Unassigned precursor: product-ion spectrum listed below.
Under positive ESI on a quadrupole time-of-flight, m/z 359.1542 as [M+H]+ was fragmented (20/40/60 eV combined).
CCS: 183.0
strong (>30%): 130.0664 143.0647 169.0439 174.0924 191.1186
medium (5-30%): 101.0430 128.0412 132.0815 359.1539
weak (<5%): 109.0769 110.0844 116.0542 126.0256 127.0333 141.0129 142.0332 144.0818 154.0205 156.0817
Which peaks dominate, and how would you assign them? 191.1186 C11H15N2O+; 174.0924 C11H12NO+; 169.0439 C7H9N2OS+; 154.0205 C6H6N2OS+; 143.0647 C6H11N2S+; 132.0815 C9H10N+; 130.0664 C9H8N+; 128.0412 C5H8N2S+. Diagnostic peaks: 130.0664 = indolylmethyl (quinolinium). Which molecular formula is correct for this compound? C18H22N4O2S. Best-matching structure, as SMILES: CCc1nc(NC(=O)NC(CO)Cc2c[nH]c3ccccc23)sc1C.
